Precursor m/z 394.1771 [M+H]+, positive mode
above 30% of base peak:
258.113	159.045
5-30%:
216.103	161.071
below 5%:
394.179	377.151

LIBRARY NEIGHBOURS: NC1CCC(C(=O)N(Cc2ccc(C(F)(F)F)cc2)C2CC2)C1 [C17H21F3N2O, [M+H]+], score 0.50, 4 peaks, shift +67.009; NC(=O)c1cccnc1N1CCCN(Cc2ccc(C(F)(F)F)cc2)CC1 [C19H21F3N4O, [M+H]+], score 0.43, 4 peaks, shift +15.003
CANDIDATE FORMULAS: C22H23N3O4 (+2.5 ppm), C22H26ClF2NO (+6.9 ppm), C19H33ClFNS2 (-7.3 ppm); 97 CHNOPSFCl formulas within 10 ppm
FORMULA: C22H23N3O4
PRECURSOR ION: C22H24N3O4+
FRAGMENTS: 258.113 C15H16NO3+; 216.103 C13H14NO2+; 161.071 C9H9N2O+; 159.045 C10H7O2+
SMILES: CCN(CCC(=O)Nc1ccc(C(N)=O)cc1)C(=O)C1=Cc2ccccc2OC1
INSTRUMENT: Bruker timsTOF Pro 2
COLLISION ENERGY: 20 eV
CCS: 206.7
